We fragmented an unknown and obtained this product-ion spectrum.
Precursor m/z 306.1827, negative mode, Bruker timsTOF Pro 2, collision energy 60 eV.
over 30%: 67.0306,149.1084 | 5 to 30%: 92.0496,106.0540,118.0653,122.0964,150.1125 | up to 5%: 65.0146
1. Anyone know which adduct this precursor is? [M-H]-
2. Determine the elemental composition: C16H25N3O3
3. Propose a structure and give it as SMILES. CC(C)(C)C(NC(=O)c1cnn(C2CCCCC2)c1)C(=O)O
